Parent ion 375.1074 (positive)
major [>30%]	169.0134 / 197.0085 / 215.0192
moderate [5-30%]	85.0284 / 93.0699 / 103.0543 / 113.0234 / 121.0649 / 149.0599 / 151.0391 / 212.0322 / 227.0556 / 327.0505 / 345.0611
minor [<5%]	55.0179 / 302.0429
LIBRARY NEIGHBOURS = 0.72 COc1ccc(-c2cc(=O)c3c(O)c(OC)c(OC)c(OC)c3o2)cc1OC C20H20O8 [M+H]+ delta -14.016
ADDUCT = [M+H]+
NEUTRAL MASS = 374.1002
CANDIDATE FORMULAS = C19H18O8 (-0.1 ppm), C15H14F4N4O3 (-0.2 ppm), C13H25ClFN2O3PS (+1.4 ppm), C12H21ClF2N4O3S (+2.7 ppm), C11H21F2N4O4PS (+3.2 ppm); 73 CHNOPSFCl formulas within 5 ppm
FORMULA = C19H18O8
FRAGMENTS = 345.0611 C17H13O8+; 327.0505 C17H11O7+
CLASS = Flavonoids / O-methylated flavonoids
NP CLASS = Shikimates and Phenylpropanoids / Flavonoids
SMILES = COc1cccc(O)c1-c1cc(=O)c2c(O)c(OC)c(OC)c(OC)c2o1
NAME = Skullcapflavone II
INSTRUMENT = Orbitrap ID-X
COLLISION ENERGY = NCE 60
